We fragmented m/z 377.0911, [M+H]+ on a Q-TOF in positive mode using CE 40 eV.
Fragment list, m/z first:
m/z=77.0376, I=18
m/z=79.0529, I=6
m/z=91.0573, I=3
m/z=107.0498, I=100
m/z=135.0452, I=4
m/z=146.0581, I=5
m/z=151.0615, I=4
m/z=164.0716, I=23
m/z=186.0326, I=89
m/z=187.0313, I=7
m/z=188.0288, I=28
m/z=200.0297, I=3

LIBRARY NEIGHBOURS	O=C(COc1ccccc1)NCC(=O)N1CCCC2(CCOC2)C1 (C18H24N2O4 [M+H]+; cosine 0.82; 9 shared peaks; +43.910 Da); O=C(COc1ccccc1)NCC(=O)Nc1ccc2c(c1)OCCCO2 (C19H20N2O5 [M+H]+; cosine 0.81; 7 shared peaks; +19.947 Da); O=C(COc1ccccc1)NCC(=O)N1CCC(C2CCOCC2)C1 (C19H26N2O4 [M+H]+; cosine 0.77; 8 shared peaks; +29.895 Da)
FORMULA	C18H17ClN2O5
GROUPS	amide; benzene ring; aryl chloride
SMILES	O=C(COc1ccccc1)NCC(=O)Nc1cc2c(cc1Cl)OCCO2
NAME	N-{[(7-chloro-2,3-dihydro-1,4-benzodioxin-6-yl)carbamoyl]methyl}-2-phenoxyacetamide
